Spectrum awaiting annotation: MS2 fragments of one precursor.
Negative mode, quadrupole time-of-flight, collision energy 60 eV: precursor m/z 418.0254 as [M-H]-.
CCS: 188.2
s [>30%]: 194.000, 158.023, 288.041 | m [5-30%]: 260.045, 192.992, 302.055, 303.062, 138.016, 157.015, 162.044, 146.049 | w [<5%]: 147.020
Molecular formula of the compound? C16H13ClF3N3O3S. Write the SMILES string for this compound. Cn1c(=O)n(C)c2cc(S(=O)(=O)Nc3cc(C(F)(F)F)ccc3Cl)ccc21. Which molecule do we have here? N-[2-chloro-5-(trifluoromethyl)phenyl]-1,3-dimethyl-2-oxo-2,3-dihydro-1H-1,3-benzodiazole-5-sulfonamide.
